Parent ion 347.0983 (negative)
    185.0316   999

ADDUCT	[M-H]-
NEUTRAL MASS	348.1059
FORMULA	C14H11F3N8
PRECURSOR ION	C14H10F3N8-
SMILES	FC(F)(F)c1nc2ccccc2n1CCNc1ccc2nnnn2n1
INSTRUMENT	Orbitrap ID-X
COLLISION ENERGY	NCE 60
